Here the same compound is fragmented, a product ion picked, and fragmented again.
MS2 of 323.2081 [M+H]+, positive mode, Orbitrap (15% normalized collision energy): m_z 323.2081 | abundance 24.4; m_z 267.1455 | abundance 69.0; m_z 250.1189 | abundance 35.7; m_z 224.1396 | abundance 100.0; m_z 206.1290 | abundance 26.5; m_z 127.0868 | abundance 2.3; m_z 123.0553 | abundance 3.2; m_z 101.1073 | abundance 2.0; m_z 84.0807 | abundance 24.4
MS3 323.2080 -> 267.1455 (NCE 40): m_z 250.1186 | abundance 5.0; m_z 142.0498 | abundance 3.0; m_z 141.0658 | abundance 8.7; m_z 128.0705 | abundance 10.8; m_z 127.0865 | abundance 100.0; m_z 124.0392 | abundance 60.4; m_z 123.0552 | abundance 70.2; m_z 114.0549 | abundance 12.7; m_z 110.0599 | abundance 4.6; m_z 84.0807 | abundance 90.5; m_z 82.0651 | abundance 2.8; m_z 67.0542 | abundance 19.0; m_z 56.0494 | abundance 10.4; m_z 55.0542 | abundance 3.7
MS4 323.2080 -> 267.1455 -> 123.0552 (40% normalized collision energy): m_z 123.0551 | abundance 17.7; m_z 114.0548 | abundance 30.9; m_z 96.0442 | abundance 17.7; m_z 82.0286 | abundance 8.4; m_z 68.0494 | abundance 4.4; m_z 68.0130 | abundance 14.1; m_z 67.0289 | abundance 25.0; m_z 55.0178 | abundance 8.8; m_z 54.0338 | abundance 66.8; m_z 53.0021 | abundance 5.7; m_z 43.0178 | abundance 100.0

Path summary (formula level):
C16H27N4O3+ -(C4H8)-> C12H19N4O3+ -(C6H12N2O2)-> C6H7N2O+
Q: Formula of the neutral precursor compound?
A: C16H26N4O3
Q: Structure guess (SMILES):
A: Cc1cc(CC(=O)NC2CCN(C(=O)NC(C)(C)C)CC2)no1
